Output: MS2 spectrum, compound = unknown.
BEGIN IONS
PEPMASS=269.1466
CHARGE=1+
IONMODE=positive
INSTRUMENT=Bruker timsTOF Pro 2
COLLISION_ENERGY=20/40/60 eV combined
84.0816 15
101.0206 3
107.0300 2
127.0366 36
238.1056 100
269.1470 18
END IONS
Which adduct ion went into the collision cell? [M+H]+
Monoisotopic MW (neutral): 268.1387
Precursor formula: C14H19F2N2O+
Main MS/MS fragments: 238.1056 C13H14F2NO+, 127.0366 C7H5F2+, 84.0816 C5H10N+
Which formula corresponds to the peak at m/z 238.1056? C13H14F2NO+
Losses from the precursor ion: CH5N (methylamine) to 238.1056
Anyone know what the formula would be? C14H18F2N2O
Compute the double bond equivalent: 6
Functional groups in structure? amide; secondary amine; benzene ring; pyrrolidine; aryl fluoride
Propose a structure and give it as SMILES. CNCC1CCCN1C(=O)Cc1cc(F)ccc1F
Name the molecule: 2-(2,5-difluorophenyl)-1-{2-[(methylamino)methyl]pyrrolidin-1-yl}ethan-1-one
